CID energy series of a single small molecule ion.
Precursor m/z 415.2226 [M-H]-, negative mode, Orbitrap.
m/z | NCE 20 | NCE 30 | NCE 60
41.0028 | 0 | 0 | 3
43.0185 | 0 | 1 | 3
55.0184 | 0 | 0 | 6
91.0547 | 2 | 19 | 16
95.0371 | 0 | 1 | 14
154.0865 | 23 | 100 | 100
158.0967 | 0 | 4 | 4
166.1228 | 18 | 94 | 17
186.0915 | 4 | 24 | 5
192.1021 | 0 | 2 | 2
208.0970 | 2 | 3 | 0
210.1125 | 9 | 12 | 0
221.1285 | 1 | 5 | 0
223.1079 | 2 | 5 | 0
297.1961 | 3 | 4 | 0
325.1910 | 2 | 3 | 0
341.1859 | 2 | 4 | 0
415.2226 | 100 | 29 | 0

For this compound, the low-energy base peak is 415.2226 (C23H31N2O5-) and the high-energy base peak is 154.0865 (C8H12NO2-).
Identify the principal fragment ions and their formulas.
210.1125 C11H16NO3-, 186.0915 C12H12NO-, 166.1228 C10H16NO-, 154.0865 C8H12NO2-, 95.0371 C5H5NO-, 91.0547 C7H7-
Candidate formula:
C23H32N2O5
Structure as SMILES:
CCOC(=O)C(CCc1ccccc1)NC(C)C(=O)N1C(C(=O)O)CC2CCCC21
What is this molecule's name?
Ramipril (Altace)
